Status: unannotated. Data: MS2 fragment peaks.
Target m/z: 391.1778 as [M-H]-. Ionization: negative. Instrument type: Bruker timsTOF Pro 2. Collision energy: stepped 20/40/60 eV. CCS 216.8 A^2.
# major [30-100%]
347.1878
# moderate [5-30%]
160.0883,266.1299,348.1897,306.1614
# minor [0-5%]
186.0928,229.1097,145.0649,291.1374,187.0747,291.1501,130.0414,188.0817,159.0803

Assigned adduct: [M-H]-. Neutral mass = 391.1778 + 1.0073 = 392.1851 Da.
Within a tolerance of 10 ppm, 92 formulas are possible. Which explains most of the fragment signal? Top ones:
C13H26FN8O3P +0.3 ppm, 93%
C22H24N4O3 +0.6 ppm, 94%
C16H25N8O2P +3.2 ppm, 94%
Parsimony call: C22H24N4O3 (+0.6 ppm, RDBE 13) beats C16H25N8O2P, which covers the fragments equally but needs more heteroatom kinds.
Proposed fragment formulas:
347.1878 C21H23N4O-, loss of carbon dioxide (CO2)
186.0928 C12H12NO-, loss of C10H11N3O2
160.0883 C9H10N3-, loss of C13H13NO3
Fragmentation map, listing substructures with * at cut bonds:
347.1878 *C1(c2ccccc2)CCN(C(=O)c2c(C)nn3c(C)cc(C)nc23)CC1
160.0883 *c1c(C)nn2c(C)cc(C)nc12
Identification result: 4-phenyl-1-{2,5,7-trimethylpyrazolo[1,5-a]pyrimidine-3-carbonyl}piperidine-4-carboxylic acid (C22H24N4O3) with SMILES Cc1cc(C)n2nc(C)c(C(=O)N3CCC(C(=O)O)(c4ccccc4)CC3)c2n1.
